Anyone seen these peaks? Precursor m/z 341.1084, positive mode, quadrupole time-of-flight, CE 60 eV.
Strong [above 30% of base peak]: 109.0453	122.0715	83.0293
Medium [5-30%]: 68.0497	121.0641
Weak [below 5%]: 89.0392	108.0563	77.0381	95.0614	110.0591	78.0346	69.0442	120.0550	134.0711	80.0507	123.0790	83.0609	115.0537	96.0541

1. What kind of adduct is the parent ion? [M+H]+
2. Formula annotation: C14H17FN4O3S
3. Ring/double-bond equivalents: 8
4. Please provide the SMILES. Cc1c(F)cccc1S(=O)(=O)NCc1nnc(C2CCOC2)[nH]1
5. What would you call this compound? 3-fluoro-2-methyl-N-{[5-(oxolan-3-yl)-4H-1,2,4-triazol-3-yl]methyl}benzene-1-sulfonamide
